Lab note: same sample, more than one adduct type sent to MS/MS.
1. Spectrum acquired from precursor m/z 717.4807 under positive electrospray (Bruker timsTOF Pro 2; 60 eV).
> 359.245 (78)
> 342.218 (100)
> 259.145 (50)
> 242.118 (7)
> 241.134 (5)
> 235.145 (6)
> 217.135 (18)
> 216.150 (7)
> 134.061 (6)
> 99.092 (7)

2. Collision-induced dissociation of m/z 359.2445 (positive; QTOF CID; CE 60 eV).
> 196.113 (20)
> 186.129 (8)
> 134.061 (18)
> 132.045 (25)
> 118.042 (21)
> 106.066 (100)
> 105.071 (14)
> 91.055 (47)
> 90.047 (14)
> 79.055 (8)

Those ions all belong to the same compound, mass 358.2367 from 717.4807 as [2M+H]+; 358.2372 from 359.2445 as [M+H]+.
Question: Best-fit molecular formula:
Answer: C20H30N4O2
Question: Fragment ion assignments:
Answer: from the [M+H]+ precursor, 196.113 C14H14N+; 134.061 C8H8NO+; 132.045 C8H6NO+; 106.066 C7H8N+; 91.055 C7H7+
Question: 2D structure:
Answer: CN1CCN(Cc2ccc(C(=O)NC3CCCCC3C(N)=O)cc2)CC1
Question: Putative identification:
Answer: N-(2-carbamoylcyclohexyl)-4-[(4-methylpiperazin-1-yl)methyl]benzamide
